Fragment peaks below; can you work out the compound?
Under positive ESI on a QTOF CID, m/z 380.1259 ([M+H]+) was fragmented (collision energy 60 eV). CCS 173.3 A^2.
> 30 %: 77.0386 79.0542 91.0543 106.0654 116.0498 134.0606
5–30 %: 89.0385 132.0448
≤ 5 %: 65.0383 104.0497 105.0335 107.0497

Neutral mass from [M+H]+: 380.1259 - 1.0073 = 379.1186 Da.
Accurate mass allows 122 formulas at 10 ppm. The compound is C15H20F3N3O3S (+2.3 ppm, 6 rings plus double bonds).
Fragment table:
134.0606 C8H8NO+, loss of C7H13F3N2O2S
132.0448 C8H6NO+, loss of C7H15F3N2O2S
116.0498 C8H6N+, loss of C7H15F3N2O3S
106.0654 C7H8N+, loss of C8H13F3N2O3S
91.0543 C7H7+, loss of C8H14F3N3O3S
79.0542 C6H7+, loss of C9H14F3N3O3S
77.0386 C6H5+, loss of C9H16F3N3O3S; phenyl
Suggested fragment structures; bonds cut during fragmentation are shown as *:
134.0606 *C(=O)c1ccccc1NC
132.0448 *C(=O)c1ccccc1NC
106.0654 *c1ccccc1NC
79.0542 *c1ccccc1*
Hence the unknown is N(C)c1ccccc1C(=O)N1CC(C(F)(F)F)C(S(=O)(=O)N(C)C)C1, corresponding to C15H20F3N3O3S.
